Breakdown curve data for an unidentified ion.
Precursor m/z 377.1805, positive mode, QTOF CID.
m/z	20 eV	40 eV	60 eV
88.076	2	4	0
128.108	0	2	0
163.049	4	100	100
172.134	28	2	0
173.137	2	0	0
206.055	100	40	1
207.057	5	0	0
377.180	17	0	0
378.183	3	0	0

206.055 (C7H7F3N3O+) rules the low-energy spectrum, and 163.049 (C6H6F3N2+) rules the high-energy one.
Adduct: [M+H]+
Fragments: 206.055 C7H7F3N3O+, 172.134 C9H18NO2+, 163.049 C6H6F3N2+
Formula: C16H23F3N4O3
Smiles: CC1CN(C(=O)NCc2nccn2CC(F)(F)F)CC2(CCOC2C)O1
